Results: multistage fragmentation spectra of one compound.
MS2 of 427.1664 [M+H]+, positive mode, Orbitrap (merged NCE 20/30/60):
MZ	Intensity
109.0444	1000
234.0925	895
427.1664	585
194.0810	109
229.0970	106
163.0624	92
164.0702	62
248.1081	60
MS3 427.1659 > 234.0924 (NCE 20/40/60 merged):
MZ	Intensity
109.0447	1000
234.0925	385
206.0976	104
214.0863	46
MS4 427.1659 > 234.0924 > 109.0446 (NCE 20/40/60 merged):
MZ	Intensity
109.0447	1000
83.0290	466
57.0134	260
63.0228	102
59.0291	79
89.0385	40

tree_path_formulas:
C23H24FN2O5+ -(C10H11NO3)-> C13H13FNO2+ -(C6H7NO2)-> C7H6F+
formula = C23H23FN2O5
smiles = c1cc(OC)cc(OC)c1NC(=O)Cn1cc(OCc2ccccc2F)c(=O)cc1C
